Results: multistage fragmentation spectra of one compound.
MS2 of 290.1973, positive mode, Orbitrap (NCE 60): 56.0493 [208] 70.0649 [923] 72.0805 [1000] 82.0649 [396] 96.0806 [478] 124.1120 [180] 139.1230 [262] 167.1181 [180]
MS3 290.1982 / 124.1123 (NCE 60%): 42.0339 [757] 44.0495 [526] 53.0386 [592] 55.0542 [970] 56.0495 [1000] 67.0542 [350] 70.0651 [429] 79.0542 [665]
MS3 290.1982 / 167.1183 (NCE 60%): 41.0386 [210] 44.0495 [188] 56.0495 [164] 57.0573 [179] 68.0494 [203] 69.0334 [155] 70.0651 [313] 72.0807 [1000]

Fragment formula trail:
C15H24N5O+, minus C7H10N4O gives C8H14N+
C15H24N5O+, minus C6H9N3 gives C9H15N2O+
Adduct	[M+H]+
Formula	C15H23N5O
Smiles	O=C1C(N2CCCC(Cn3ccnn3)C2)CCN1C1CC1
